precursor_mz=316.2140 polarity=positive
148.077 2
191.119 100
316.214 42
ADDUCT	[M+H]+
NEUTRAL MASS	315.2059
CANDIDATE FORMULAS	C14H26FN5O2 (-1.0 ppm), C17H25N5O (+2.6 ppm), C15H30N3O2P (-2.7 ppm), C11H27F2N5O3 (-4.7 ppm); 10 CHNOPSFCl formulas within 10 ppm
FORMULA	C17H25N5O
PRECURSOR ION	C17H26N5O+
FRAGMENTS	191.119 C11H15N2O+
SMILES	CC(C)c1nnc(CN2CCN(c3ccc(O)cc3)CC2)n1C
INSTRUMENT	Bruker timsTOF Pro 2
COLLISION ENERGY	20 eV
CCS	178.3
